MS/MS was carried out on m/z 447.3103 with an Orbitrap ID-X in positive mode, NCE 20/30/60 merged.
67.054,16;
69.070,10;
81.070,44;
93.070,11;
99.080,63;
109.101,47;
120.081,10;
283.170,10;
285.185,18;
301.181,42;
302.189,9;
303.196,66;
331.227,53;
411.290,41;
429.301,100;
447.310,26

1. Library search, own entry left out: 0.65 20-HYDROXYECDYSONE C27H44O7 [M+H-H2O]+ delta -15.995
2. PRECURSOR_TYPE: [M+H-H2O]+
3. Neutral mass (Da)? 464.3138
4. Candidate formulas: C27H44O6 (-0.4 ppm), C23H40F4N4O (-0.5 ppm), C25H44ClF3N2 (-2.0 ppm), C19H42FN8O2P (-3.6 ppm), C25H43F3O4 (+4.8 ppm); 28 CHNOPSFCl formulas within 5 ppm
5. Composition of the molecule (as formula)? C27H44O6
6. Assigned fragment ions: 429.301 C27H41O4+; 411.290 C27H39O3+; 331.227 C21H31O3+; 303.196 C19H27O3+; 301.181 C19H25O3+; 109.101 C8H13+; 99.080 C6H11O+; 81.070 C6H9+
7. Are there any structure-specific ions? 69.070 = prenyl cation
8. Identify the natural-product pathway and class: Terpenoids > Steroids > Ecdysteroids
9. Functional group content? ketone; alcohol; steroid-type tetracycle
10. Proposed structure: O=C1C=C2C(CCC3(C)C(C(C)C(O)CCC(C)(C)O)CCC23O)C2(C)CC(O)C(O)CC12
11. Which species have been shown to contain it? Polypodium vulgare, Polypodium virginianum, Rhaponticum carthamoides, Spinacia oleracea and 8 more
